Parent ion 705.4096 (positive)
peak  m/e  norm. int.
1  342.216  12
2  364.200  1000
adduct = [2M+Na]+
neutral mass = 341.2103
formula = C20H27N3O2
instrument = Bruker timsTOF Pro 2
collision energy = 40 eV
ccs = 270.0
